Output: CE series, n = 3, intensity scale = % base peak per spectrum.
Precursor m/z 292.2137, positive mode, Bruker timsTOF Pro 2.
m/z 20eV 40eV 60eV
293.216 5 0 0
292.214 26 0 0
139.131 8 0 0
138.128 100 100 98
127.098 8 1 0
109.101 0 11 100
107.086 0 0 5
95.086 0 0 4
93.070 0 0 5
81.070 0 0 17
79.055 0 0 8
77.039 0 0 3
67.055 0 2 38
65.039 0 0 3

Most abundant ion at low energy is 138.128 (C9H16N+); at high energy it is 109.101 (C8H13+).
adduct	[M+H]+
fragments	138.128 C9H16N+; 109.101 C8H13+; 81.070 C6H9+; 67.055 C5H7+
formula	C15H25N5O
smiles	CN(Cc1cn(C)nn1)C(=O)C1NCCC2CCCCC21
name	N-methyl-N-[(1-methyl-1H-1,2,3-triazol-4-yl)methyl]-decahydroisoquinoline-1-carboxamide
